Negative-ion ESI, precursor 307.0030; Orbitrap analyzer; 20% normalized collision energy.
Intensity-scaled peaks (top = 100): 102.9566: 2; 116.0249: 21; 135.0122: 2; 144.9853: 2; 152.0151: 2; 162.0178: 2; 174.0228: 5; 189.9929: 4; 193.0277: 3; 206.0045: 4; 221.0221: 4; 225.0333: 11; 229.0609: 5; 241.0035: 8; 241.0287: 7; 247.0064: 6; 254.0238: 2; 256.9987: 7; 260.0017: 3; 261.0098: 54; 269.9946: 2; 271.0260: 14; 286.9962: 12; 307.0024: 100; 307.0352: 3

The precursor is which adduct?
[M-H]-
Monoisotopic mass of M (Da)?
308.0112
Q: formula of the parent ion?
C12H5ClFN4O3-
Which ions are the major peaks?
286.9962 C12H4ClN4O3-, 271.0260 C12H4FN4O3-, 261.0098 C12H5ClFN3O-, 225.0333 C12H4FN3O-, 116.0249 C6H2N3-
Deduce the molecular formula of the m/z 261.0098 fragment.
C12H5ClFN3O-
Which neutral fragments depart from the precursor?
FH (hydrogen fluoride) to 286.9962; ClH (hydrogen chloride) to 271.0260; NO2 (a nitro radical) to 261.0098
MolecularFormula:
C12H6ClFN4O3
What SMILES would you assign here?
c12nonc1ccc(Nc1cc(F)cc(Cl)c1)c2[N+](=O)[O-]
